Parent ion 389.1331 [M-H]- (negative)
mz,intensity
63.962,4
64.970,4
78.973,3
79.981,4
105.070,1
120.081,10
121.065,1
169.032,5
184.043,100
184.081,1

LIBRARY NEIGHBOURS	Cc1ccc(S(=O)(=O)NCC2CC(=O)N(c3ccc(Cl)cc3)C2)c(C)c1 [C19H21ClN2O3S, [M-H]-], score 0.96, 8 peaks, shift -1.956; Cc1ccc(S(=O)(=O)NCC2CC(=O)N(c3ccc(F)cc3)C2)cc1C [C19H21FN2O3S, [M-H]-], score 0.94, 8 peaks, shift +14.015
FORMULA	C20H23FN2O3S
FRAGMENTS	184.043 C8H10NO2S-; 169.032 C8H9O2S-; 120.081 C8H10N-
SMILES	c1cc(C)cc(C)c1S(=O)(=O)NCC1CC(=O)N(Cc2ccc(F)cc2)C1
INSTRUMENT	Orbitrap ID-X
COLLISION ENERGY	NCE 60%
